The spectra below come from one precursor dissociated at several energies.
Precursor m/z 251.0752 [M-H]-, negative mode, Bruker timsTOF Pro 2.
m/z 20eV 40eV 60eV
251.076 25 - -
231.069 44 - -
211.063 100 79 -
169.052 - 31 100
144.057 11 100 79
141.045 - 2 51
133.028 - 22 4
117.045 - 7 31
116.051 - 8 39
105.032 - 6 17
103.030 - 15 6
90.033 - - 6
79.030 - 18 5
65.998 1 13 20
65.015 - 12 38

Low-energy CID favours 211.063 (C11H7N4O-), whereas high-energy CID favours 169.052 (C9H5N4-).
1. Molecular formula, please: C11H10F2N4O
2. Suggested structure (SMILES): O=C(NCC(F)F)c1cc(-c2ccncc2)[nH]n1
